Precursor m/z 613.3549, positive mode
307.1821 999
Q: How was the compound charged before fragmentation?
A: [2M+H]+
Q: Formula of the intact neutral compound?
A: C17H23FN2O2
Q: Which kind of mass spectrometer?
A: Bruker timsTOF Pro 2
Q: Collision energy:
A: 20 eV
Q: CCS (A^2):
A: 234.6
